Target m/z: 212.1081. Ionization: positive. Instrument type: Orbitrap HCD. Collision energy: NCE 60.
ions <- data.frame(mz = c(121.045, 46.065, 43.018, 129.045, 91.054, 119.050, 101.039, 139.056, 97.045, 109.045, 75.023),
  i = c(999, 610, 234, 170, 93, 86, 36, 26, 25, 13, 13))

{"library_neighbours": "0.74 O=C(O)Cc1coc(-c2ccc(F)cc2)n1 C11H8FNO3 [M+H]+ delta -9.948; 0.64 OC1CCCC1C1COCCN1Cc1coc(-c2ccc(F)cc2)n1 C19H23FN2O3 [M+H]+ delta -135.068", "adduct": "[M+H]+", "neutral_mass": "211.1009", "formula": "C11H14FNO2", "fragments": "121.045 C8H6F+, 46.065 C2H8N+, 43.018 C2H3O+", "smiles": "CN(C)C(C)(C(=O)O)c1ccc(F)cc1", "name": "2-(dimethylamino)-2-(4-fluorophenyl)propanoic acid"}
